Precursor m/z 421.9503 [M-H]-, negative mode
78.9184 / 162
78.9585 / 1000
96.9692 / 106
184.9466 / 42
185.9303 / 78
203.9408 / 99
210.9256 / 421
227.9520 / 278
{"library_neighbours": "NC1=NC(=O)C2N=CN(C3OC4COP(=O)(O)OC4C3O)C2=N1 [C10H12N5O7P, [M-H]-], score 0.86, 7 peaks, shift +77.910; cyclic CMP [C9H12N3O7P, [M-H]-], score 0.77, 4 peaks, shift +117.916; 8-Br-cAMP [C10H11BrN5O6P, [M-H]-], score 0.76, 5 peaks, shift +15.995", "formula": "C10H11BrN5O7P", "fragments": "227.9520 C5H3BrN5O-, 210.9256 C5BrN4O-, 96.9692 H2O4P-, 78.9585 O3P-, 78.9184 Br-", "smiles": "n1(C2OC3COP(=O)(O)OC3C2O)c(Br)nc2c(=O)nc(N)[nH]c21", "instrument": "Orbitrap ID-X", "collision_energy": "NCE 60"}
